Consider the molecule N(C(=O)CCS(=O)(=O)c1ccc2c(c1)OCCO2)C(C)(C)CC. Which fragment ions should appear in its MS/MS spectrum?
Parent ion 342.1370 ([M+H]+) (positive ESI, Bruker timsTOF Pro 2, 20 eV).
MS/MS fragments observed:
#m/z (Th)	relative abundance %	Annotation
183.0119	71	C8H7O3S+
185.0089	4
255.0331	100	C11H11O5S+
257.0295	6
272.0593	44	C11H14NO5S+
342.1377	4	C16H24NO5S+
Collision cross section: 184.3
